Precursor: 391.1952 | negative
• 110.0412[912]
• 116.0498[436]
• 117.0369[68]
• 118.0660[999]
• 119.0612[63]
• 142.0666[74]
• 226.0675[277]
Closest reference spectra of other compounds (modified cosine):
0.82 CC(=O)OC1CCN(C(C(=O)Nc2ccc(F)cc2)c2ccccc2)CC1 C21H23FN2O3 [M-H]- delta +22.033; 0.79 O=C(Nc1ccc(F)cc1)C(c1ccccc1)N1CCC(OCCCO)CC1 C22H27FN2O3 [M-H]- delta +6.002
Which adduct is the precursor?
[M-H]-
Neutral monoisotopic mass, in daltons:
392.2012
Which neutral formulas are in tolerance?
C23H25FN4O (+3.2 ppm), C10H27F3N10OS (-4.4 ppm), C13H31F2N4O5P (+6.3 ppm), C15H24F4N8 (-9.0 ppm); 74 CHNOPSFCl formulas within 10 ppm
Neutral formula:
C23H25FN4O
Can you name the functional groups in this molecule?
amide; tertiary amine; benzene ring; piperidine; pyrazole; aryl fluoride
Structure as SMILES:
c1cc(C2CCN(C(C(=O)Nc3ccc(F)cc3)c3ccccc3)CC2)n(C)n1
Instrument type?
Bruker timsTOF Pro 2
CE:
60 eV
Collision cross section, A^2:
204.9
